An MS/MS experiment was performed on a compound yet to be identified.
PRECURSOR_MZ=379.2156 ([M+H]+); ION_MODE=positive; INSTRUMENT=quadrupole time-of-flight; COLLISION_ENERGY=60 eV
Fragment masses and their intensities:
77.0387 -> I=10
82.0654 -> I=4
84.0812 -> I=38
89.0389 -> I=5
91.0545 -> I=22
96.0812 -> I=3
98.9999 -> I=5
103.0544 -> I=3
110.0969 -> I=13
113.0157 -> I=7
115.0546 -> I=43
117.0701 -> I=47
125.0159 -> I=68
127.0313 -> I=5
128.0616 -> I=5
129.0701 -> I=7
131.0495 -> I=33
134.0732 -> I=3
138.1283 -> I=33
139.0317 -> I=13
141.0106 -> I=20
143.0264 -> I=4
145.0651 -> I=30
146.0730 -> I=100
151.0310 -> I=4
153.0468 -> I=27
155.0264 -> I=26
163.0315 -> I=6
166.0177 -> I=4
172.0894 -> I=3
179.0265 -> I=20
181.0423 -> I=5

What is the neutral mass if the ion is [M+H]+? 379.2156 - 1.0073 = 378.2083 Da.
Of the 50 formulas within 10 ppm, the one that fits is C21H31ClN2O2 (+2.4 ppm, RDBE 7).
Reading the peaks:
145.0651 C10H9O+, loss of C11H23ClN2O
138.1283 C9H16N+, loss of C12H16ClNO2
131.0495 C9H7O+, loss of C12H25ClN2O
125.0159 C7H6Cl+, loss of C14H26N2O2; chlorobenzyl
84.0812 C5H10N+, loss of C16H22ClNO2; tetrahydropyridinium (piperidine type)
The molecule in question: N-({5-chloro-2-[(oxolan-2-yl)methoxy]phenyl}methyl)-1-(cyclopropylmethyl)piperidin-4-amine (C21H31ClN2O2), SMILES Clc1ccc(OCC2CCCO2)c(CNC2CCN(CC3CC3)CC2)c1.
